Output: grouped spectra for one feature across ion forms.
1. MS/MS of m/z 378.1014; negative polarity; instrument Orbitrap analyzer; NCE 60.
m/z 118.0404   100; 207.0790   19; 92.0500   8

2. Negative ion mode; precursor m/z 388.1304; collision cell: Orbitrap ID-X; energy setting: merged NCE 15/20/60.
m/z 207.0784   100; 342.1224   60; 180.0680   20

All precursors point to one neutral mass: 343.1320 from 378.1014 as [M+Cl]-, 343.1322 from 388.1304 as [M+HCOO]-.
Anyone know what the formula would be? C21H17N3O2
Common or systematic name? 3-(1H-benzimidazol-2-yl)-N-(1,3-benzodioxol-5-ylmethyl)aniline
Suggested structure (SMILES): [nH]1c(-c2cccc(NCc3ccc4c(c3)OCO4)c2)nc2ccccc12
